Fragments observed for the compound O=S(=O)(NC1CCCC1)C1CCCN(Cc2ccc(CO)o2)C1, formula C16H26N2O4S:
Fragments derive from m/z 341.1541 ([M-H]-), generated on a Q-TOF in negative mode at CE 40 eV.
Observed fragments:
mz: [148.044, 341.156, 147.036, 63.962, 231.119, 64.972, 311.142, 311.150, 149.042]
intensity: [1.00, 0.14, 0.13, 0.09, 0.06, 0.06, 0.04, 0.03, 0.03]
annotation: ["C5H10NO2S-", "C16H25N2O4S-", "C5H9NO2S-", "O2S-", "C10H19N2O2S-", "HO2S-", "C15H23N2O3S-", null, null]
